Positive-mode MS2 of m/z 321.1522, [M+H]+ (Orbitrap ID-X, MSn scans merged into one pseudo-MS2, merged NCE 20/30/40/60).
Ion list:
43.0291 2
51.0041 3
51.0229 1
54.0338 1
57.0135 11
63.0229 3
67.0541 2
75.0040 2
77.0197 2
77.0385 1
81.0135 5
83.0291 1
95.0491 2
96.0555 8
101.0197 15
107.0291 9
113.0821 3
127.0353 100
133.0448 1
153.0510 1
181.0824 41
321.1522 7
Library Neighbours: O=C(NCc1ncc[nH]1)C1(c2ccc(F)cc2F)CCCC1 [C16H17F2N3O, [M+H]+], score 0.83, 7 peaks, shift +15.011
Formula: C16H18F2N4O
Fragments: 181.0824 C11H11F2+; 127.0353 C7H5F2+; 113.0821 C4H9N4+; 107.0291 C7H4F+; 96.0555 C4H6N3+
Groups: amide; benzene ring; aryl fluoride
Smiles: CC(NC(=O)C1(c2ccc(F)cc2F)CCCC1)c1ncn[nH]1
